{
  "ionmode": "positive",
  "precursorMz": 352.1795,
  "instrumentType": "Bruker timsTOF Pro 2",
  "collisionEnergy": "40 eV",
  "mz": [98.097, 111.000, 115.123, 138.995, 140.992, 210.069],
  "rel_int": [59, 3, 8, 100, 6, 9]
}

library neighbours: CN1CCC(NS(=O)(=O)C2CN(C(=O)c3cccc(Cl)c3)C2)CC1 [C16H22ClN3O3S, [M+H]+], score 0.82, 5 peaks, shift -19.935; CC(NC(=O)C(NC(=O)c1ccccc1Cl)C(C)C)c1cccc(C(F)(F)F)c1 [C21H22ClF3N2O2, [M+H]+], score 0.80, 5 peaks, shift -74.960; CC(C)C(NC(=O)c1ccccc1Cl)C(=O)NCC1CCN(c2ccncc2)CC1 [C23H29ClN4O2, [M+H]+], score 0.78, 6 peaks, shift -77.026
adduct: [M+H]+
candidate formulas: C10H24F3N5O5 (-2.1 ppm), C18H26ClN3O2 (+2.5 ppm), C16H22FN5O3 (+4.4 ppm), C14H30N3O3PS (-6.6 ppm); 41 CHNOPSFCl formulas within 10 ppm
formula: C18H26ClN3O2
groups: amide, primary amine, benzene ring, piperidine, aryl chloride
smiles: CC(C)C(NC(=O)c1ccccc1Cl)C(=O)N1CCC(CN)CC1
